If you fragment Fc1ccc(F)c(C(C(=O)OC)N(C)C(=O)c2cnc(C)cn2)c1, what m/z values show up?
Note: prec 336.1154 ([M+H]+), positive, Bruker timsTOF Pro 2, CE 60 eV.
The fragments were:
moderate [5–30 %] | 109.0454 95.0298 66.0341 114.0279 123.0247 83.0291 129.0515 95.0609
major [> 30 %] | 127.0361 93.0453 141.0154 157.0468
CCS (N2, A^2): 166.6
